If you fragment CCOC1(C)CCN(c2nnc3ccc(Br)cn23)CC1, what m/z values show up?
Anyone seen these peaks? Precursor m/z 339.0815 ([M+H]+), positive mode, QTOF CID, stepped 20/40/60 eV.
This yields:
Big peaks (over 30%): 92.037 / 170.956 / 339.082 [C14H20BrN4O+]
Mid-size peaks (5 to 30%): 119.048 / 134.063 / 143.945 / 147.069 [C7H7N4+] / 160.085 / 161.083 [C8H9N4+] / 173.084 [C9H9N4+] / 199.098 [C11H11N4+] / 224.977 [C7H6BrN4+]
Small peaks (up to 5%): 120.056 [C6H6N3+] / 146.058 / 146.072
Ion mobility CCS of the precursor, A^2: 173.4
